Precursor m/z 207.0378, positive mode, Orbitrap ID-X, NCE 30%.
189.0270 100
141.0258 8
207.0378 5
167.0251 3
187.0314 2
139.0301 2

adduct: [M+H]+
neutral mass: 206.0303
formula: C7H5F3N2O2
name: 2-AMINO-4-(TRIFLUOROMETHYL)NICOTINIC ACID
smiles: n1ccc(C(F)(F)F)c(C(=O)O)c1N
